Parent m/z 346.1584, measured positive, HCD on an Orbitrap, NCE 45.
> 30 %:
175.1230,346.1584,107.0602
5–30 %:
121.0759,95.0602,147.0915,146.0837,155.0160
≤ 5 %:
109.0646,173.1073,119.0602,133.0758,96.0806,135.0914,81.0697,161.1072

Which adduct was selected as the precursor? [M+H]+. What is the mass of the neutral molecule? 345.1511. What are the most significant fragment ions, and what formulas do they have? 175.1230 C11H15N2+, 121.0759 C7H9N2+, 107.0602 C6H7N2+. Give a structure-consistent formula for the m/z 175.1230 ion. C11H15N2+. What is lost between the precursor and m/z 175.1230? C7H9NO2S. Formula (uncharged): C18H23N3O2S. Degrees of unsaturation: 9. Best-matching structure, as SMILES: Cc1cccc(S(=O)(=O)NCC2CCN(c3ccccn3)CC2)c1.
